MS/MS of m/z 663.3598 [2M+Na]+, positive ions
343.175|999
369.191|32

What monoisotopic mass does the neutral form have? 320.1848
Empirical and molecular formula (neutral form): C16H24N4O3
Which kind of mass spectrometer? Bruker timsTOF Pro 2
Energy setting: 40 eV
CCS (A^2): 258.2
